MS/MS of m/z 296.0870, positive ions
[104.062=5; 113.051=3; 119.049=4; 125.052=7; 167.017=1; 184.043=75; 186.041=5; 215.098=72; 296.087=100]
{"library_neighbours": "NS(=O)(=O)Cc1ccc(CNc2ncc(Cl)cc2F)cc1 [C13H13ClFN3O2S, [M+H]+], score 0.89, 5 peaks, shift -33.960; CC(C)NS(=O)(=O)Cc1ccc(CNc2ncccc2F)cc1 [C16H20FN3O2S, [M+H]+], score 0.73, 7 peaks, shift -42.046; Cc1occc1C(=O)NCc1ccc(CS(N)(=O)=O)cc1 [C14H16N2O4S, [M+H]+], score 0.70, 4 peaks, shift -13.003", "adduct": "[M+H]+", "formula": "C13H14FN3O2S", "fragments": "215.098 C13H12FN2+; 184.043 C8H10NO2S+; 125.052 C6H6FN2+; 113.051 C5H6FN2+", "smiles": "NS(=O)(=O)Cc1ccc(CNc2ncccc2F)cc1", "instrument": "Bruker timsTOF Pro 2", "collision_energy": "20 eV", "ccs": "157.8"}
